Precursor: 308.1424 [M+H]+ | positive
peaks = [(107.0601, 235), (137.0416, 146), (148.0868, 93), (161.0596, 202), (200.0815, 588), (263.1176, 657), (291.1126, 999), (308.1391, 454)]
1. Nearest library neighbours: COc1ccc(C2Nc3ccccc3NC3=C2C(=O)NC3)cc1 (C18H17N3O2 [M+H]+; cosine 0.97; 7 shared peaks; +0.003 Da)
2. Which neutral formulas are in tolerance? C14H23ClFNO3 (+0.2 ppm), C15H21N3O2S (-1.1 ppm), C9H20F3N3O5 (-1.2 ppm), C23H17N (-3.2 ppm), C16H22NO3P (+4.5 ppm); 15 CHNOPSFCl formulas within 5 ppm
3. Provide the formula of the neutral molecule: C15H21N3O2S
4. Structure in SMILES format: Cc1cnc2n(c1=O)C(CC(=O)N1CCC(C)CC1)CS2
5. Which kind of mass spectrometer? Orbitrap ID-X
6. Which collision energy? NCE 20
